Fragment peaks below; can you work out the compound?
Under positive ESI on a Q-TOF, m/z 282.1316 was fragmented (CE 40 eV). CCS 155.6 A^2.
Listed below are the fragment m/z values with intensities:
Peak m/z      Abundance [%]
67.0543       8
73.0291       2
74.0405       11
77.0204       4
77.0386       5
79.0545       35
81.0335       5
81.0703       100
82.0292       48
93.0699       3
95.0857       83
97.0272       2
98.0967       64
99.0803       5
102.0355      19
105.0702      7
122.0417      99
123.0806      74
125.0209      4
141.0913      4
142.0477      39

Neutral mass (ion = [M+H]+): 282.1316 - 1.0073 = 281.1243 Da.
Accurate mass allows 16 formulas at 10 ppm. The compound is C12H18F3NO3 (+1.6 ppm, 3 rings plus double bonds).
Which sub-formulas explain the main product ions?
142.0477 C4H7F3NO+, loss of C8H12O2
123.0806 C8H11O+, loss of C4H8F3NO2
122.0417 C4H6F2NO+, loss of C8H13FO2
98.0967 C6H12N+, loss of C6H7F3O3
95.0857 C7H11+, loss of C5H8F3NO3
82.0292 C4H4NO+, loss of C8H15F3O2
81.0703 C6H9+, loss of C6H10F3NO3
Product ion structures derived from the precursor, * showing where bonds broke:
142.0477 *NC(=O)CCC(F)(F)F
123.0806 *C(=O)CC1(*)CCCCC1
98.0967 *NC1(*)CCCCC1
95.0857 *CC1(*)CCCCC1
With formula C12H18F3NO3, the structure that explains the spectrum is O=C(O)CC1(NC(=O)CCC(F)(F)F)CCCCC1.
